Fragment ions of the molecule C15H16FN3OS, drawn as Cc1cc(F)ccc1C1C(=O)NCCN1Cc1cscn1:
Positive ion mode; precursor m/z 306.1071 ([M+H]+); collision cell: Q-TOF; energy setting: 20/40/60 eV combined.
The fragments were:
70.996 [0.05], 98.007 [0.70], 112.022 [0.07]
123.061 [0.26] C8H8F+, 127.034 [0.04], 136.057 [0.05] C8H7FN+
139.034 [0.07], 141.049 [0.29], 165.084 [0.11]
193.078 [0.16] C10H10FN2O+, 196.055 [0.28] C8H10N3OS+, 208.102 [0.48] C11H13FN2O+
235.071 [0.07] C12H12FN2S+, 278.113 [1.00] C14H17FN3S+, 288.097 [0.09] C15H15FN3S+
306.107 [0.22] C15H17FN3OS+
CCS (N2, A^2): 167.7
